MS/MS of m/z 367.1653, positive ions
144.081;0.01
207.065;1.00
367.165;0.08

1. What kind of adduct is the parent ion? [M+H]+
2. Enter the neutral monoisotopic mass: 366.1580
3. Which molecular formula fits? C21H22N2O4
4. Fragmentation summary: 207.065 C11H11O4+
5. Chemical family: Organoheterocyclic compounds > Indoles and derivatives
6. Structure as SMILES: COc1cc2c(cc1C(=O)NCCc1c[nH]c3ccccc13)OCCCO2
7. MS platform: Orbitrap ID-X
8. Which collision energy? NCE 20
